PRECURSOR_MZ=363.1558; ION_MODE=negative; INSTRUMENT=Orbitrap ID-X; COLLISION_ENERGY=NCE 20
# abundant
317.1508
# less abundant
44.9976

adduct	[M+HCOO]-
neutral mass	318.1580
precursor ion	C18H23N2O6-
fragments	317.1508 C17H21N2O4-
neutral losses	CH2O2 (formic acid from the adduct) to 317.1508
formula	C17H22N2O4
rdbe	8
groups	amide; imide; alcohol; benzene ring
smiles	CC(O)(CCc1ccccc1)CNC(=O)CN1C(=O)CCC1=O
